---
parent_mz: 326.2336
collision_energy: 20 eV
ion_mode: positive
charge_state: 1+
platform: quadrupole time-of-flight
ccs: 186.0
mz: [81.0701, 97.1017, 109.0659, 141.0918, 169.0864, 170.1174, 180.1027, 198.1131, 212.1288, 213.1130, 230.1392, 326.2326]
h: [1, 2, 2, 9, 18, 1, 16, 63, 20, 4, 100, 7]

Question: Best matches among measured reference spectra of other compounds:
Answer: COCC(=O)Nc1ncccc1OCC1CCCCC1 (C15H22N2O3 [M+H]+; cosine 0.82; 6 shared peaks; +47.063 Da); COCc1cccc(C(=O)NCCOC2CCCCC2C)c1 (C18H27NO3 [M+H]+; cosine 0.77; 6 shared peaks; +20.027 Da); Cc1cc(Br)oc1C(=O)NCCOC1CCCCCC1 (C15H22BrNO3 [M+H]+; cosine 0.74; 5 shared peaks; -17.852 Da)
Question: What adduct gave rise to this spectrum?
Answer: [M+H]+
Question: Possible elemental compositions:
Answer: C19H27N5 (-1.0 ppm), C18H31NO4 (+3.1 ppm), C13H29F2N5O2 (-8.0 ppm); 13 CHNOPSFCl formulas within 10 ppm
Question: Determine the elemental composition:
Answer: C18H31NO4
Question: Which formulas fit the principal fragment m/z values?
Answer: 230.1392 C11H20NO4+; 212.1288 C11H18NO3+; 198.1131 C10H16NO3+; 180.1027 C10H14NO2+; 169.0864 C9H13O3+
Question: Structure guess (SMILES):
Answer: COC(=O)C1CCC(C(=O)NCCOC2CCCCCC2)CC1
Question: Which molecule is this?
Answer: methyl 4-{[2-(cycloheptyloxy)ethyl]carbamoyl}cyclohexane-1-carboxylate
